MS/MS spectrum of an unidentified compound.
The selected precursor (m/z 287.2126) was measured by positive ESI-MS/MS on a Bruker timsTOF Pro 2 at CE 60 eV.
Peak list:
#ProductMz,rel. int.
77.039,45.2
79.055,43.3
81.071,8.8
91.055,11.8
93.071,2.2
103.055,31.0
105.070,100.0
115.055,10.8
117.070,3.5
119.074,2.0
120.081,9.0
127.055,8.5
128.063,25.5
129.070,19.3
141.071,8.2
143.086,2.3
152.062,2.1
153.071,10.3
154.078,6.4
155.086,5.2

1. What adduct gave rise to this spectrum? [M+H]+
2. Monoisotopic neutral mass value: 286.2045
3. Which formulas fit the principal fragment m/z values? 128.063 C10H8+; 105.070 C8H9+; 103.055 C8H7+; 79.055 C6H7+; 77.039 C6H5+
4. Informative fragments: 91.055 = benzyl/tropylium, 77.039 = phenyl
5. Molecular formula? C18H26N2O
6. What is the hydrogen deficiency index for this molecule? 7
7. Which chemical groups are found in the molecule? amide, tertiary amine, benzene ring
8. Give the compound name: 2-(cyclopent-2-en-1-yl)-N-[(3-{[ethyl(methyl)amino]methyl}phenyl)methyl]acetamide
9. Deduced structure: CCN(C)Cc1cccc(CNC(=O)CC2C=CCC2)c1
